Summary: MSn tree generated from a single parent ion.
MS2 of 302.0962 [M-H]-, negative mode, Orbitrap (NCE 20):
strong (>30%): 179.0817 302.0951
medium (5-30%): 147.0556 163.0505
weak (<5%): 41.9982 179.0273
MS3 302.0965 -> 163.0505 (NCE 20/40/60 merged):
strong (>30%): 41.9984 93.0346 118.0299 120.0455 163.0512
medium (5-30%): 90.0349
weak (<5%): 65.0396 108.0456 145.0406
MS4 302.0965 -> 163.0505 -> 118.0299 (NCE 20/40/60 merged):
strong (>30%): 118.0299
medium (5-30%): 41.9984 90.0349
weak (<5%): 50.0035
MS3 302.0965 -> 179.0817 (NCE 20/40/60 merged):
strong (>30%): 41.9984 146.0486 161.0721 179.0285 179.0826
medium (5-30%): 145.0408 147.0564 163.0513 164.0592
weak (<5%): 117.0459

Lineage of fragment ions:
C15H16N3O2S- -(C7H9NS)-> C8H7N2O2- -(CH3NO)-> C7H4NO-
C15H16N3O2S- -(C6H5NS)-> C9H11N2O2-
formula: C15H17N3O2S
smiles: COc1ccccc1NCC(=O)NN=Cc1sccc1C
